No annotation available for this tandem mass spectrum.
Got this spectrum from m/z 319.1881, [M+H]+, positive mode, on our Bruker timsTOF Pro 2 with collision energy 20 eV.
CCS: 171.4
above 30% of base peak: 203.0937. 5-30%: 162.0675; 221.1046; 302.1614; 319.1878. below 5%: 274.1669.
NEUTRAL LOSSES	H3N (ammonia) to 302.1614
FORMULA	C15H22N6O2
SMILES	Cc1nn(C)c(-n2ccnc2C)c1C(=O)N(CC(N)=O)C(C)C
